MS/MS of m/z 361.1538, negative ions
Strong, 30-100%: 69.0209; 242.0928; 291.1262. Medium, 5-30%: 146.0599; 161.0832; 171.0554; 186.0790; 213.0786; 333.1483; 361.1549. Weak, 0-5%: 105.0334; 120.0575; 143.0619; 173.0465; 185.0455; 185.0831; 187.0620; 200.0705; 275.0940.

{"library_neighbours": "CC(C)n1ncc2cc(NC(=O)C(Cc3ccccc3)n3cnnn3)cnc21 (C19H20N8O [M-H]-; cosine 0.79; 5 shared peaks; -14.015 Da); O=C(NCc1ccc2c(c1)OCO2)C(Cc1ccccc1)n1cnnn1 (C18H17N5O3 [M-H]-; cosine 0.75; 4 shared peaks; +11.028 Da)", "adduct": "[M-H]-", "formula": "C18H18N8O", "precursor_ion": "C18H17N8O-", "smiles": "Cc1nn(C)c2ncc(NC(=O)C(Cc3ccccc3)n3cnnn3)cc12", "instrument": "Bruker timsTOF Pro 2", "collision_energy": "stepped 20/40/60 eV", "ccs": "189.9"}
